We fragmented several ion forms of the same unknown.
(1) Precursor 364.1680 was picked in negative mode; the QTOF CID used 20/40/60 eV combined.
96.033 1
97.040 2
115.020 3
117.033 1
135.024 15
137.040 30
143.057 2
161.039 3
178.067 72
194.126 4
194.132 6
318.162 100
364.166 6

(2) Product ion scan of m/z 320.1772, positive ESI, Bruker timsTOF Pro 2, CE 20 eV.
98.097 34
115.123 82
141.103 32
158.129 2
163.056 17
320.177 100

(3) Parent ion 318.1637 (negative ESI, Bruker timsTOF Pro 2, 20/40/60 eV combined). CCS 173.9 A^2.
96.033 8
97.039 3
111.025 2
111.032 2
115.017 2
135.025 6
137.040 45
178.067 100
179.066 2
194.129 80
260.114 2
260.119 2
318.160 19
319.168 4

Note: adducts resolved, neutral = 319.1698 from 364.1680 as [M+HCOO]-; 319.1699 from 320.1772 as [M+H]+; 319.1710 from 318.1637 as [M-H]-.
FORMULA: C17H22FN3O2
FRAGMENTS: from the [M+H]+ precursor, 163.056 C10H8FO+; 141.103 C7H13N2O+; 115.123 C6H15N2+; 98.097 C6H12N+
SMILES: CC(NC(=O)NC1CCN(C)CC1)c1cc2cc(F)ccc2o1
